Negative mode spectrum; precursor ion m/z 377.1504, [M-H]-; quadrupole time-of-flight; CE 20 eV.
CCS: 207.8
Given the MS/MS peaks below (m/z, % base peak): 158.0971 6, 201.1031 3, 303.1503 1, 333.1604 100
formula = C22H22N2O4
groups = carboxylic acid; amide; benzene ring; indole
name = 2-(2,3-dihydro-1-benzofuran-5-yl)-2-[2-(7-ethyl-1H-indol-3-yl)acetamido]acetic acid
smiles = CCc1cccc2c(CC(=O)NC(C(=O)O)c3ccc4c(c3)CCO4)c[nH]c12
